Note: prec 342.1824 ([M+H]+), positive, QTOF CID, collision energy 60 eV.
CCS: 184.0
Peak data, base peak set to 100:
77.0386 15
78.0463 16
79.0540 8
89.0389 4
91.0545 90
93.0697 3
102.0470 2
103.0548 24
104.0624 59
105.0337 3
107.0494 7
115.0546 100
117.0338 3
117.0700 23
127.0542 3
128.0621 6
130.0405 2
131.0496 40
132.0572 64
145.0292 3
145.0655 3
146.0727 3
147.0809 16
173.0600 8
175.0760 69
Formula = C19H23N3O3
Groups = amide; methoxy; benzene ring; piperidine
Smiles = COc1ccc(C(=O)N2CCCC(c3nc(C)no3)C2)cc1C1CC1
Name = 1-(3-cyclopropyl-4-methoxybenzoyl)-3-(3-methyl-1,2,4-oxadiazol-5-yl)piperidine
